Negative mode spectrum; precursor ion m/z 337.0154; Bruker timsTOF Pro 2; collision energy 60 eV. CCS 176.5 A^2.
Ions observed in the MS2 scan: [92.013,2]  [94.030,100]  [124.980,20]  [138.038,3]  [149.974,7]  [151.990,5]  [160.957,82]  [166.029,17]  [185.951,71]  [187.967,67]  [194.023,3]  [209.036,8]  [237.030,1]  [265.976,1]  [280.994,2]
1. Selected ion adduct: [M-H]-
2. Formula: C15H12Cl2N2O3
3. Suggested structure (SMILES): O=C(NC1CCOc2c1ccc(Cl)c2Cl)c1cccc(=O)[nH]1
